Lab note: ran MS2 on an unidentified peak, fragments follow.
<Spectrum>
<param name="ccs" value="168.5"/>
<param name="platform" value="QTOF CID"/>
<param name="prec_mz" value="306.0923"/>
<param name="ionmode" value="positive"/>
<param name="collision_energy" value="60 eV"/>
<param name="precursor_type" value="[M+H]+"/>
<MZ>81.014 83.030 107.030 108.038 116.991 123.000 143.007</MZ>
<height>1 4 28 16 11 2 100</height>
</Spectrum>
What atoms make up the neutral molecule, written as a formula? C14H13ClFN5
Structure, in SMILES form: CN(C)c1ncnc2c1ncn2Cc1ccc(F)c(Cl)c1
